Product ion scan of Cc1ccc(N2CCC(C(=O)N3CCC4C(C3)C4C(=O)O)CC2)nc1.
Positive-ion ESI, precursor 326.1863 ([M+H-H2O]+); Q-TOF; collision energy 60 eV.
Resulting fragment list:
77.038/161 "C6H5+"
78.034/1000 "C5H4N+"
91.054/115 "C7H7+"
93.070/94 "C7H9+"
103.054/174
105.045/40 "C6H5N2+"
106.029/747 "C6H4NO+"
121.065/226 "C8H9O+"
Ion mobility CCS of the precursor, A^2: 178.7
